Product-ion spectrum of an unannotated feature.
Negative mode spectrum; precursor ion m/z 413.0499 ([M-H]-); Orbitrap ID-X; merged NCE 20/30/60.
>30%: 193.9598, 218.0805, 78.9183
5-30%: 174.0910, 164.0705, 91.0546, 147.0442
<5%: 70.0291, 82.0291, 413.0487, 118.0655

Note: [M-H]- assumed; M = 413.0499 + 1.0073 = 414.0572 Da.
The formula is C20H19BrN2O3 (-1.8 ppm, RDBE 12).
Given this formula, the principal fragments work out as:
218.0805 C12H12NO3-, loss of C8H6BrN
193.9598 C8H5BrN-, loss of C12H13NO3
174.0910 C11H12NO-, loss of C9H6BrNO2
164.0705 C9H10NO2-, loss of C11H8BrNO
147.0442 C9H7O2-, loss of C11H11BrN2O
91.0546 C7H7-, loss of C13H11BrN2O3
82.0291 C4H4NO-, loss of C16H14BrNO2
78.9183 Br-, loss of C20H18N2O3; bromide
70.0291 C3H4NO-, loss of C17H14BrNO2
So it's O=C(CCn1ccc2c(Br)cccc21)NC(Cc1ccccc1)C(=O)O, which fits C20H19BrN2O3.
Record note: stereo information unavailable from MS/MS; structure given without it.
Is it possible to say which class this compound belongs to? Organic acids and derivatives > Carboxylic acids and derivatives > Amino acids, peptides, and analogues
